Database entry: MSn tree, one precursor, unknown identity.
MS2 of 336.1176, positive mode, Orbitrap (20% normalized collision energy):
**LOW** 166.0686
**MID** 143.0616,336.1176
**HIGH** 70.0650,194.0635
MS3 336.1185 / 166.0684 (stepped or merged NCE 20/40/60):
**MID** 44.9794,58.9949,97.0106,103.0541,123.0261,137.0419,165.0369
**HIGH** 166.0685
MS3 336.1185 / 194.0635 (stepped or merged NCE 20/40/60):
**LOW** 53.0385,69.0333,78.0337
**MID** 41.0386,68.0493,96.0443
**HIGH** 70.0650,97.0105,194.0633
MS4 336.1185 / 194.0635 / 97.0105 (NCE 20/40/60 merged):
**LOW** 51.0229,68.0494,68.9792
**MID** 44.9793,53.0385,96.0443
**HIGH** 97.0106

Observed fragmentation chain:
C16H19FN3O2S+, minus C7H7FN2O2 gives C9H12NS+
C16H19FN3O2S+, minus C6H7FN2O gives C10H12NOS+, minus C5H7NO gives C5H5S+
ADDUCT	[M+H]+
FORMULA	C16H18FN3O2S
SMILES	CCc1ncnc(OC2CCN(C(=O)Cc3ccsc3)C2)c1F
